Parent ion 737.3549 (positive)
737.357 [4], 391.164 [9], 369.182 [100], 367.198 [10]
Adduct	[2M+H]+
Formula	C21H24N2O4
Fragments	369.182 C21H25N2O4+
Instrument	Bruker timsTOF Pro 2
Collision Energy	20 eV
Ccs	265.5
